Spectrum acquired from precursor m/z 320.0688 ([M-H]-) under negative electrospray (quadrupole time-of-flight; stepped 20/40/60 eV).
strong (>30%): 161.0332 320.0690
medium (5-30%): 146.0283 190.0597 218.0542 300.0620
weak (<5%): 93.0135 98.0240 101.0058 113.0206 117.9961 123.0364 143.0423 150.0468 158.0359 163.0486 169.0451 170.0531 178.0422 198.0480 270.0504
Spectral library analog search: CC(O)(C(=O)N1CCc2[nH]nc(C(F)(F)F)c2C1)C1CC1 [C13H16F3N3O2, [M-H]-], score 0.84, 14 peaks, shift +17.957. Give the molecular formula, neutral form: C12H14F3N3O2S. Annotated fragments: 300.0620 C12H12F2N3O2S-, 218.0542 C8H7F3N3O-, 190.0597 C7H7F3N3-, 161.0332 C6H4F3N2-, 146.0283 C5H8NO2S-. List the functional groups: amide; alcohol; thioether; pyrazole; trifluoromethyl. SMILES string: c12c(C(F)(F)F)n[nH]c1CCN(C(=O)C1(O)CCSC1)C2.
